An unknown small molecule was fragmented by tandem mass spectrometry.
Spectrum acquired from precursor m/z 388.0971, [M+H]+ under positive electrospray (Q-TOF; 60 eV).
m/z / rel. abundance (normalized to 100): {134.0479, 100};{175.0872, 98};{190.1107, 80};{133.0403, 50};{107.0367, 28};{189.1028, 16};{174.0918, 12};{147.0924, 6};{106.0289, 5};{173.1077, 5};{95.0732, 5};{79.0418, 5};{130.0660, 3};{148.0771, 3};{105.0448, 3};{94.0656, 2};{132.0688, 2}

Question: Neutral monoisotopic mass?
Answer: 387.0889
Question: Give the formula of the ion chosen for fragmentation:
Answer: C18H18N3O5S+
Question: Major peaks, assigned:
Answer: 190.1107 C11H14N2O+; 175.0872 C10H11N2O+; 134.0479 C7H6N2O+; 133.0403 C7H5N2O+; 107.0367 C6H5NO+
Question: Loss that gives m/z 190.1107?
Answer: C7H4NO4S
Question: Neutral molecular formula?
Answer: C18H17N3O5S
Question: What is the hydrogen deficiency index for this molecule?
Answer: 12
Question: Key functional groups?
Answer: aniline nitrogen, sulfonamide, benzene ring
Question: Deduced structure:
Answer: CC(C)(C)c1nc2cc(NS(=O)(=O)c3ccc4[nH]c(=O)oc4c3)ccc2o1
